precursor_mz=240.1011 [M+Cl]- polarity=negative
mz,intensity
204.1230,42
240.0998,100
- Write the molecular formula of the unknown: C9H19NO4
- What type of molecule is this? Lipids and lipid-like molecules > Fatty Acyls > Fatty amides
- SMILES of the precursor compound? CC(C)(CO)C(O)C(=O)NCCCO
- MS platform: Orbitrap ID-X
- Energy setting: merged NCE 15/20/60
